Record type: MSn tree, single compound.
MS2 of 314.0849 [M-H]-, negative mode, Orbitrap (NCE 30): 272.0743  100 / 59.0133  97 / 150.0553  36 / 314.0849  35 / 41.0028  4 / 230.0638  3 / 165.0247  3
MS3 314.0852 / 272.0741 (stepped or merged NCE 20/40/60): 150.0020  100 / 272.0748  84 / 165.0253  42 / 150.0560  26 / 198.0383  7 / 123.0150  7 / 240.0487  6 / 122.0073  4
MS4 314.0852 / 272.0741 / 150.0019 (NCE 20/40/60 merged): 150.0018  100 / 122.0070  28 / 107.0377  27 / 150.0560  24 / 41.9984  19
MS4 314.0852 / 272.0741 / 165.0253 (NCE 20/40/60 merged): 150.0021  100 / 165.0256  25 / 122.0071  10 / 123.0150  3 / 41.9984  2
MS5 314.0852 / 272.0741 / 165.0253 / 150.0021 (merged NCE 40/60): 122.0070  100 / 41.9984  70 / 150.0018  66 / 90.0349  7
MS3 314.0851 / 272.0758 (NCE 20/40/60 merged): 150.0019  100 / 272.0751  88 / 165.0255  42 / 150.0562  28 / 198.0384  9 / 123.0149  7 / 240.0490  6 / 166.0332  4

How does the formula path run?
C17H16NO3S-, minus C2H2O gives C15H14NO2S-, minus C8H10O gives C7H4NOS-
C17H16NO3S-, minus C2H2O gives C15H14NO2S-, minus C7H7O gives C8H7NOS-, minus CH3 gives C7H4NOS-
{"formula": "C17H17NO3S", "smiles": "CC(=O)Nc1ccc(Sc2ccccc2COC(C)=O)cc1"}
